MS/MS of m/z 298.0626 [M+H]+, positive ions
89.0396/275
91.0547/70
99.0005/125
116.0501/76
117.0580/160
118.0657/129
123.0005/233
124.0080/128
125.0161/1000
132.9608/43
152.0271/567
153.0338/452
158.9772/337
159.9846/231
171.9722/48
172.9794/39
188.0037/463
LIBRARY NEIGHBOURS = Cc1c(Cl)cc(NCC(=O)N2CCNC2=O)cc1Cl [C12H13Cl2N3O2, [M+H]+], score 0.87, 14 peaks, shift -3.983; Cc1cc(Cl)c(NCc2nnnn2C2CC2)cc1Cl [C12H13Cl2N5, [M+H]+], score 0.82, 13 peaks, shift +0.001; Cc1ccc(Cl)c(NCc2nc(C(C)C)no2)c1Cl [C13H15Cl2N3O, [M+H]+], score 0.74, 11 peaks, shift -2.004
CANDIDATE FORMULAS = C12H13Cl2N5 (+1.8 ppm), C12H12ClF4NO (+3.3 ppm), C10H8F5N3O2 (+5.6 ppm), C7H15ClF3N3O2S (+9.3 ppm); 55 CHNOPSFCl formulas within 10 ppm
FORMULA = C12H13Cl2N5
FRAGMENTS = 188.0037 C8H8Cl2N+, 159.9846 C7H6Cl2+, 158.9772 C7H5Cl2+, 153.0338 C8H8ClN+, 152.0271 C8H7ClN+, 125.0161 C7H6Cl+, 123.0005 C7H4Cl+, 89.0396 C7H5+
SMILES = Cc1c(Cl)cc(NCc2nnnn2C2CC2)cc1Cl
INSTRUMENT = Bruker timsTOF Pro 2
COLLISION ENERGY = 60 eV
CCS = 168.7
